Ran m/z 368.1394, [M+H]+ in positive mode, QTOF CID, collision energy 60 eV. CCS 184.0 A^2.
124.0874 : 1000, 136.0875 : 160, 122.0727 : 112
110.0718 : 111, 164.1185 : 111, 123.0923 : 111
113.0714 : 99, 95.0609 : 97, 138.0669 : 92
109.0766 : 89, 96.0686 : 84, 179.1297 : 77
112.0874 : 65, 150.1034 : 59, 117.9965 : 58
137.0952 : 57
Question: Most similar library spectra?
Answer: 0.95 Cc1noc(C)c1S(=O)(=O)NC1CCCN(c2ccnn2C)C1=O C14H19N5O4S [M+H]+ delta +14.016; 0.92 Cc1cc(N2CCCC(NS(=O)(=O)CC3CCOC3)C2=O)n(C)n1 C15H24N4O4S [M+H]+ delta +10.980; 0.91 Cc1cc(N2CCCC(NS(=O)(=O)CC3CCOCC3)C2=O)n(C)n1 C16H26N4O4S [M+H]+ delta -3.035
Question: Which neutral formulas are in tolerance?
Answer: C15H21N5O4S (+1.9 ppm), C14H23ClF5NO2 (-4.4 ppm), C15H18FN5O5 (+8.0 ppm); 88 CHNOPSFCl formulas within 10 ppm
Question: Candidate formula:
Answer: C15H21N5O4S
Question: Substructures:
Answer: lactam; sulfonamide; pyrazole
Question: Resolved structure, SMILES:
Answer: Cc1cc(N2CCCC(NS(=O)(=O)c3c(C)noc3C)C2=O)n(C)n1
